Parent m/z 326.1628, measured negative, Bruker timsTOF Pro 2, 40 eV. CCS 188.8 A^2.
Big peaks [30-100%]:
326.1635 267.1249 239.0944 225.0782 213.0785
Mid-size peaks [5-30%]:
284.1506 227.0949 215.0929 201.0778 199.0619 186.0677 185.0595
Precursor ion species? [M-H]-
Anyone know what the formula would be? C17H21N5O2
Structure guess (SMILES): CC(=O)NC1CCCN(c2ccc(-c3nc(C)cc(=O)[nH]3)cn2)C1
